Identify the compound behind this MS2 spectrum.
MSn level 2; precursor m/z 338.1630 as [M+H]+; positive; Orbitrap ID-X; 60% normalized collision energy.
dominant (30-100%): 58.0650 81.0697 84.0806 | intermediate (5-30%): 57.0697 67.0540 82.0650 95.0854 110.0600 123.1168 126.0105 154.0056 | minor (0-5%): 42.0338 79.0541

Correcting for [M+H]+, the parent compound comes out at 338.1630 - 1.0073 = 337.1557 Da.
A 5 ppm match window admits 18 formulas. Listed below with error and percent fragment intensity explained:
C17H24ClN3O2 +0.1 ppm, 100%
C16H24N3O3P +0.6 ppm, 100%
C12H21F2N5O4 -1.3 ppm, 100%
NOTE: C17H24ClN3O2 and C16H24N3O3P tie on coverage -> reporting C17H24ClN3O2 (+0.1 ppm, RDBE 7)
Diagnostic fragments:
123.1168 C9H15+, loss of C8H10ClN3O2
110.0600 C6H8NO+, loss of C11H17ClN2O
84.0806 C5H10N+, loss of C12H15ClN2O2; tetrahydropyridinium (piperidine type)
81.0697 C6H9+, loss of C11H16ClN3O2
58.0650 C3H8N+, loss of C14H17ClN2O2
The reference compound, CC1(C)CC(NC(=O)C(=O)Nc2ccc(Cl)cc2)CC(C)(C)N1, has the formula C17H24ClN3O2.
